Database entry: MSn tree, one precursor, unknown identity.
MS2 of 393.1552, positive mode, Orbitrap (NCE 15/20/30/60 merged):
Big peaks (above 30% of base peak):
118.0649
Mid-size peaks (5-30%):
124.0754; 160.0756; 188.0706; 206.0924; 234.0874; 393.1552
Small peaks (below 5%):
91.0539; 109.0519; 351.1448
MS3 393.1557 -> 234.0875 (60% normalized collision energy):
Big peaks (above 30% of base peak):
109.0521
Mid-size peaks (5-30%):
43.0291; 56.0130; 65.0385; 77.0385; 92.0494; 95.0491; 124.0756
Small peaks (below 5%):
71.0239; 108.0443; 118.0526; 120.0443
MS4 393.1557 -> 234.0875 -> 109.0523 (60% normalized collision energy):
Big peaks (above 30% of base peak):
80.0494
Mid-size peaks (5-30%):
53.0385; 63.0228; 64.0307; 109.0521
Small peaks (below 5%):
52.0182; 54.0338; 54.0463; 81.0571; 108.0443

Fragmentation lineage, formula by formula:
C21H21N4O4+ -(C10H9NO)-> C11H12N3O3+ -(C5H5N2O2)-> C6H7NO+
Name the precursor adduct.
[M+H]+
Predicted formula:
C21H20N4O4
Structure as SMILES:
COc1ccccc1NC(=O)Cc1noc(C2Cc3ccccc3N2C(C)=O)n1
